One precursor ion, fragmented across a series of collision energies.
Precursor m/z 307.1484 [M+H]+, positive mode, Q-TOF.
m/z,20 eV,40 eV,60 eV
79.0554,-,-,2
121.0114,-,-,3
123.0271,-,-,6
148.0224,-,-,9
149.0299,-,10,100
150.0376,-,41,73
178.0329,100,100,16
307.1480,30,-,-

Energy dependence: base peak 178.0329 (C9H8NOS+) at low CE -> 149.0299 (C8H7NS+) at high CE.
FORMULA	C16H22N2O2S
SMILES	O=c1sc2cc(CN3CCC(C)(CO)CC3)ccc2n1C
